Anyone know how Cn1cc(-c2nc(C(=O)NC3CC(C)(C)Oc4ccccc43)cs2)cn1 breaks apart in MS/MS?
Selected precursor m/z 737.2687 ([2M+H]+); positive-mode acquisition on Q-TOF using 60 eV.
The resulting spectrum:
above 30% of base peak at m/z 161.096 [C11H13O+].
5-30% at m/z 277.069	147.082 [C10H11O+]	134.073	131.086 [C10H11+].
below 5% at m/z 161.130.
CCS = 262.7
